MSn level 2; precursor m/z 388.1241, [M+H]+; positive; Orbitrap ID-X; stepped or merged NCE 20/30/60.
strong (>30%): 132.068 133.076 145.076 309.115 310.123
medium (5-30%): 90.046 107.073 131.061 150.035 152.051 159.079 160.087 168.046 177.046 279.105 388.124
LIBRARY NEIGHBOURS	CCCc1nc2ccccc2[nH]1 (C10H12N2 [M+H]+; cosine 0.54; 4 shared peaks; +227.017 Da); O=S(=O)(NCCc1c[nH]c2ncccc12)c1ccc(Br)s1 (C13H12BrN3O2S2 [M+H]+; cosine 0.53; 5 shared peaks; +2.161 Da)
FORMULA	C18H18FN5O2S
FRAGMENTS	310.123 C17H15FN4O+, 309.115 C17H14FN4O+, 279.105 C16H12FN4+, 160.087 C9H10N3+
GROUPS	methoxy; aniline nitrogen; benzene ring; aryl fluoride
SMILES	COc1cc(F)ccc1-c1ncnc(Nc2cccc(CS(C)(=N)=O)c2)n1
NAME	Atuveciclib
